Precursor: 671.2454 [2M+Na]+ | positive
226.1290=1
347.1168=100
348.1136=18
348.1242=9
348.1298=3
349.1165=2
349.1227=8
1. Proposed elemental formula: C19H17FN2O2
2. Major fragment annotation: 347.1168 C19H17FN2NaO2+
3. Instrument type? Bruker timsTOF Pro 2
4. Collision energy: 60 eV
5. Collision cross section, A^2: 245.3
